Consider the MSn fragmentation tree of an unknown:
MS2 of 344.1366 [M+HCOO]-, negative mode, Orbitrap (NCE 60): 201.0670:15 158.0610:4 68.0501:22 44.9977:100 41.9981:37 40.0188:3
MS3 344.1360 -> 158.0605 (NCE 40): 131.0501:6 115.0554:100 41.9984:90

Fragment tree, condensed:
C16H18N5O4- -(C6H10N4O3)-> C10H8NO-
Q: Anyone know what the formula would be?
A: C15H17N5O2
Q: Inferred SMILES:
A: CCn1nncc1C(=O)N1Cc2ccccc2CC1C(N)=O
